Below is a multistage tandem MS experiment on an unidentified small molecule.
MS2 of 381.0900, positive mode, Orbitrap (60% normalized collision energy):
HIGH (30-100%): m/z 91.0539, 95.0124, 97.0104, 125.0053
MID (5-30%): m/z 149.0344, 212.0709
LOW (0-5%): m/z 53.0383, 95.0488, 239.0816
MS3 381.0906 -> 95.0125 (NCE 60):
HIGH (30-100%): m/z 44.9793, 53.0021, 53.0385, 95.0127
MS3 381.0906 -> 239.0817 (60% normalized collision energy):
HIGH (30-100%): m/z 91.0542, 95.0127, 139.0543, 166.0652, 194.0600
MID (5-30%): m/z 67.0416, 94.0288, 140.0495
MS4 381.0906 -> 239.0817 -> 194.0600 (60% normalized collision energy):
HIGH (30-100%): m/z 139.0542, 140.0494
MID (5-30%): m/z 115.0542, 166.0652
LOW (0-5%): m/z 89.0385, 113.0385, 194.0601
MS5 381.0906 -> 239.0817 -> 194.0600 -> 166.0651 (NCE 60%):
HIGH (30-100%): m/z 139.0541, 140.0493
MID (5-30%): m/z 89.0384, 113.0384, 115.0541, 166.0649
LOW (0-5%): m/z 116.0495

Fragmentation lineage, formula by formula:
C20H17N2O4S+ -(C6H6O2S)-> C14H11N2O2+ -(CH3NO)-> C13H8NO+ -(CO)-> C12H8N+
Q: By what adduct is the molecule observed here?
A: [M+H]+
Q: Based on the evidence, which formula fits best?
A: C20H16N2O4S
Q: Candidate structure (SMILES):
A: O=S(=O)(c1ccccc1)c1nc(-c2ccco2)oc1NCc1ccccc1
